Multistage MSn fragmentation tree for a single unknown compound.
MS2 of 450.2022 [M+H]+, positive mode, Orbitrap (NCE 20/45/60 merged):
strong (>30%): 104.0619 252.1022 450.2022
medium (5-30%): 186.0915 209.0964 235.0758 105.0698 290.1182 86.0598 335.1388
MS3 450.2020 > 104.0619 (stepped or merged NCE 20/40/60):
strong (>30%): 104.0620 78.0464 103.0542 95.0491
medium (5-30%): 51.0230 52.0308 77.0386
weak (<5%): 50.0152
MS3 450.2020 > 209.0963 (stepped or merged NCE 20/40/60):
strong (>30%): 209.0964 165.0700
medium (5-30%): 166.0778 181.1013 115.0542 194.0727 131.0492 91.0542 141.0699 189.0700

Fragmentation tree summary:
C25H28N3O5+ -(C17H20N3O5)-> C8H8+
C25H28N3O5+ -(C10H15N3O4)-> C15H13O+
- Formula: C25H27N3O5
- Structure, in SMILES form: c1cc(COc2cccc3c2CN(C2CCC(=O)NC2=O)C3=O)ccc1CN1CCOCC1
- Which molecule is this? Iberdomide
